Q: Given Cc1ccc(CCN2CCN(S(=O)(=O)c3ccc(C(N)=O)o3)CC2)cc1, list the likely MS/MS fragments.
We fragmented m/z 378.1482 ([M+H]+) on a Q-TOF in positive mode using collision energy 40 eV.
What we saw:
{"msms": [
  {"peak_mz": 91.0554, "int": 14},
  {"peak_mz": 99.0927, "int": 11},
  {"peak_mz": 103.0550, "int": 3},
  {"peak_mz": 117.0711, "int": 12},
  {"peak_mz": 119.0863, "int": 100},
  {"peak_mz": 124.0405, "int": 3},
  {"peak_mz": 272.0710, "int": 3}
]}
CCS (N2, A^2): 186.3
